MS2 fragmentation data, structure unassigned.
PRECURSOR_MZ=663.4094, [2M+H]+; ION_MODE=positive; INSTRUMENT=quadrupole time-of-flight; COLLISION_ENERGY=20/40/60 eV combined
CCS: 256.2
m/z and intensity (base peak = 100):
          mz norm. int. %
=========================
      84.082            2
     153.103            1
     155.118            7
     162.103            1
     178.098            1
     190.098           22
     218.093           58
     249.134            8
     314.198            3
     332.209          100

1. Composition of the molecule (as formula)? C17H25N5O2
2. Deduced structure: c1(C)cc(C)c2c(OCC(=O)N(C)C3CCNCC3)nn(C)c2n1
